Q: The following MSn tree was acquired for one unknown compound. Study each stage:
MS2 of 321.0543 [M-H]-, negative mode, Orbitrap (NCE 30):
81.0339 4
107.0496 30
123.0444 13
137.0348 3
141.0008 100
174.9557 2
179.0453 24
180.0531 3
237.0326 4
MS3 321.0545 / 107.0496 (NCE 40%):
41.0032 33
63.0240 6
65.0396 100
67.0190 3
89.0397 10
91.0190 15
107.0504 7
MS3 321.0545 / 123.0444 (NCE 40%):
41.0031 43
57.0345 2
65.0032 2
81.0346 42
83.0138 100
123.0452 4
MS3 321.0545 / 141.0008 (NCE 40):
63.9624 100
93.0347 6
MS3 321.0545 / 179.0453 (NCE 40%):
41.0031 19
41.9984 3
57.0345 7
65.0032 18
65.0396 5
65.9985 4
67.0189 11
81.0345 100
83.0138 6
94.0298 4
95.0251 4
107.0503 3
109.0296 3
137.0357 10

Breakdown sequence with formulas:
C14H13N2O5S-, minus C8H8N2O3 gives C6H5O2S-
C14H13N2O5S-, minus C6H6O2S gives C8H7N2O3-
1. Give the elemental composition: C14H14N2O5S
2. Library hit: N'-[1-(4-hydroxy-6-methyl-2-oxo-2H-pyran-3-yl)ethylidene]benzenesulfonohydrazide
3. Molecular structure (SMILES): CC(=NNS(=O)(=O)c1ccccc1)c1c(O)cc(C)oc1=O
